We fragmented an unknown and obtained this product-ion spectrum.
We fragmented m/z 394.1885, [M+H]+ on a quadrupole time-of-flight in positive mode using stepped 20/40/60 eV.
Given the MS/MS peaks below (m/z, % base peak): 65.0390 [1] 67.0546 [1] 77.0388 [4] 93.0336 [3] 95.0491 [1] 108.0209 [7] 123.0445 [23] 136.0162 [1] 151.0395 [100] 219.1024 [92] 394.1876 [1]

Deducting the [M+H]+ adduct from the precursor gives 394.1885 - 1.0073 = 393.1812 Da.
My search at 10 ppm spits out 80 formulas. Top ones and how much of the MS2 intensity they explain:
C18H24FN5O4 0.0 ppm, 100%
C19H28N3O4P -1.3 ppm, 100%
C21H23N5O3 +2.9 ppm, 100%
Tied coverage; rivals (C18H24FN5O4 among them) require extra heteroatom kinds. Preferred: C21H23N5O3, +2.9 ppm, RDBE 13.
Which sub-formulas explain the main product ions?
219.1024 C13H15O3+, loss of C8H9N5
151.0395 C8H7O3+, loss of C13H17N5
123.0445 C7H7O2+, loss of C14H17N5O
108.0209 C4H2N3O+, loss of C17H22N2O2
77.0388 C6H5+, loss of C15H19N5O3; phenyl
Annotated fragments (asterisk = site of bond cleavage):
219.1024 *C(=O)c1ccc(OC)c(OC2CCCC2)c1
151.0395 *Oc1cc(C(*)=O)ccc1OC
123.0445 *Oc1cc(*)ccc1OC
108.0209 *C(=O)Nc1ccnn1*
Hit: 3-(cyclopentyloxy)-4-methoxy-N-[1-(6-methylpyridazin-3-yl)-1H-pyrazol-5-yl]benzamide, C21H23N5O3, COc1ccc(C(=O)Nc2ccnn2-c2ccc(C)nn2)cc1OC1CCCC1
